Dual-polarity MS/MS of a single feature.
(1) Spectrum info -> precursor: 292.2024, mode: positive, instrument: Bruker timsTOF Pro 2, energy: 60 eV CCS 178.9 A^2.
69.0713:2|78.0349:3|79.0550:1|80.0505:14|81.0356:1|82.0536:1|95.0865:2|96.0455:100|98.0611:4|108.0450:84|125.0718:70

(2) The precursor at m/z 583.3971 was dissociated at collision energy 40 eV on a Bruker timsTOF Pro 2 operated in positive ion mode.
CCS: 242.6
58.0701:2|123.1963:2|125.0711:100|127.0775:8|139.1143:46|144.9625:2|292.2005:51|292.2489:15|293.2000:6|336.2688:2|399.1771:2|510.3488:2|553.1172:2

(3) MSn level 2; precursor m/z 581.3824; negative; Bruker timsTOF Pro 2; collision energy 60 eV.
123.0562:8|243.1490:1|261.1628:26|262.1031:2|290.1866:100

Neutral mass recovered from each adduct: 291.1951 from 292.2024 as [M+H]+; 291.1949 from 583.3971 as [2M+H]+; 291.1948 from 581.3824 as [2M-H]-.
Formula: C16H25N3O2
Fragments: from the [M+H]+ precursor, 125.0718 C6H9N2O+, 108.0450 C6H6NO+, 98.0611 C5H8NO+, 96.0455 C5H6NO+, 80.0505 C5H6N+
Smiles: NCC(C(=O)NCc1cncc(O)c1)C1CCCCCC1
